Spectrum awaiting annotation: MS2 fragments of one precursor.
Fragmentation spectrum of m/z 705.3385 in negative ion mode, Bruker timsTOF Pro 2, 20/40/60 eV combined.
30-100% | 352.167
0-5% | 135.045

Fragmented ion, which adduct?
[2M-H]-
Which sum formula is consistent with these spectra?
C20H23N3O3
Groups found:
amide; phenol; benzene ring; pyridine; morpholine; pyrrolidine
Structure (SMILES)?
O=C(c1cc(N2CCCC2)ccn1)N1CCOC(c2cccc(O)c2)C1
Name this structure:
3-{4-[4-(pyrrolidin-1-yl)pyridine-2-carbonyl]morpholin-2-yl}phenol
